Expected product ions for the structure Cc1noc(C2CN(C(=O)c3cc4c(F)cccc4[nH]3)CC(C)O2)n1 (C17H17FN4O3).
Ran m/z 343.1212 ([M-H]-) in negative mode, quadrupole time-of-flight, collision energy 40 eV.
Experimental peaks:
peakList = {231.0943: (10, "C13H12FN2O-"), 217.0790: (39, "C12H10FN2O-"), 173.0532: (20, "C10H6FN2-"), 161.0288: 6, 159.0361: (7, "C9H4FN2-"), 134.0415: (100, "C8H5FN-"), 133.0334: (10, "C8H4FN-"), 125.0353: (4, "C5H5N2O2-")}
Ion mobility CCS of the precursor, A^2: 185.3
